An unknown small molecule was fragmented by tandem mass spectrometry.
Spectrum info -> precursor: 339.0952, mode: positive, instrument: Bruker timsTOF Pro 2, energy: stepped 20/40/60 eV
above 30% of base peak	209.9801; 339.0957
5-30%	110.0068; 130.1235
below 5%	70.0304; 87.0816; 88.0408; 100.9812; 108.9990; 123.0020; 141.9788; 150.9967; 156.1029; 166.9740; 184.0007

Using [M+H]+, the arithmetic 339.0952 - 1.0073 gives 338.0879 Da for M.
Filtering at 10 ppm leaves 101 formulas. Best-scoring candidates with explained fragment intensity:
C14H18N4O2S2 +2.4 ppm, 100%
C10H14F3N6O2P +3.3 ppm, 100%
C13H20ClFN2O3S +3.6 ppm, 99%
Coverage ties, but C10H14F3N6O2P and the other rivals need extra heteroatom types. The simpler C14H18N4O2S2 is right (+2.4 ppm; RDBE 8).
Fragment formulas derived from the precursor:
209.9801 C7H4N3OS2+, loss of C7H15NO
184.0007 C6H6N3S2+, loss of C8H13NO2
166.9740 C6H3N2S2+, loss of C8H16N2O2
130.1235 C7H16NO+, loss of C7H3N3OS2
Fragmentation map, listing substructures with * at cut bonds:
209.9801 *C(=O)Nc1nnc(-c2ccsc2)s1
184.0007 *Nc1nnc(-c2ccsc2)s1
166.9740 *c1nnc(-c2ccsc2)s1
130.1235 *N1CCOC(C)(CC)C1
These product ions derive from CCC1(C)CN(C(=O)Nc2nnc(-c3ccsc3)s2)CCO1, molecular formula C14H18N4O2S2.
